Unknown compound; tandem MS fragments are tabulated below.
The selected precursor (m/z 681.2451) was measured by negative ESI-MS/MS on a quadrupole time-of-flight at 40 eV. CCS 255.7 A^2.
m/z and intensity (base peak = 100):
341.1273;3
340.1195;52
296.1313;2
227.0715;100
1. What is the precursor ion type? [2M-H]-
2. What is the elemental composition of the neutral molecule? C19H19NO5
3. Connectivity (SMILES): O=C(O)C1COCCN1C(=O)c1ccc(COc2ccccc2)cc1
4. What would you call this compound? 4-[4-(phenoxymethyl)benzoyl]morpholine-3-carboxylic acid
